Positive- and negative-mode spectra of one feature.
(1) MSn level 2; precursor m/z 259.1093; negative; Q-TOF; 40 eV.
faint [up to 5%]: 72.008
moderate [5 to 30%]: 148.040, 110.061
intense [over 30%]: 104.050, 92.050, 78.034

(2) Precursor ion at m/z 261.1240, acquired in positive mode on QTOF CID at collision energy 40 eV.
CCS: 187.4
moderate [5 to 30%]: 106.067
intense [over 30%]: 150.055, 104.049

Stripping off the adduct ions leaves 260.1166 from 259.1093 as [M-H]-, 260.1167 from 261.1240 as [M+H]+.
FORMULA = C14H16N2O3
FRAGMENTS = from the [M+H]+ precursor, 150.055 C8H8NO2+; 106.067 C7H8N+; 104.049 C7H6N+
SMILES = C1=CCC(C(=O)NC(Cc2ccncc2)C(=O)O)C1
